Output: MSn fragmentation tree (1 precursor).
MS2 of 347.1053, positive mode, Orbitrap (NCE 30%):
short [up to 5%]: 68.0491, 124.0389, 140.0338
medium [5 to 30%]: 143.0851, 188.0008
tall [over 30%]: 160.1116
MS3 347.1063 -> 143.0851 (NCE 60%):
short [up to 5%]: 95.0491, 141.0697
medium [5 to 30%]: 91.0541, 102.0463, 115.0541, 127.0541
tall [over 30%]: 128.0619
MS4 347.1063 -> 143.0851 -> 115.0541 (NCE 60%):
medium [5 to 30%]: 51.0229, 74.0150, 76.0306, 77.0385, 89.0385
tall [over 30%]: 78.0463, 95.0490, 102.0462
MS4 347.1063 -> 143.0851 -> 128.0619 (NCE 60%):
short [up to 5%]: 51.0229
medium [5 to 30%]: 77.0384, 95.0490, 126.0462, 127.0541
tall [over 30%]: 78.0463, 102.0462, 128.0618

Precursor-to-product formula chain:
C17H19N2O4S+ -(C6H8N2O4S)-> C11H11+ -(C2H4)-> C9H7+
C17H19N2O4S+ -(C6H8N2O4S)-> C11H11+ -(CH3)-> C10H8+
{"adduct": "[M+H]+", "formula": "C17H18N2O4S", "smiles": "O=C(O)c1cncc(S(=O)(=O)N2CCC(Cc3ccccc3)C2)c1"}
